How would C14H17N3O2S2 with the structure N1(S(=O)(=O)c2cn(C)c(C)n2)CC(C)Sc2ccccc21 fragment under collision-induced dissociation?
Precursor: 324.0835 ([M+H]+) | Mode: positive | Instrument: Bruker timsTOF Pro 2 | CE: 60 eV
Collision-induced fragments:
104.0496(6);109.0110(9);117.0575(7);124.0221(2);130.0658(3);132.0811(5);136.0219(100);138.0180(4);149.0299(5);150.0375(13);164.0538(4);165.0610(5)
Ion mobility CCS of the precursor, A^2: 167.2
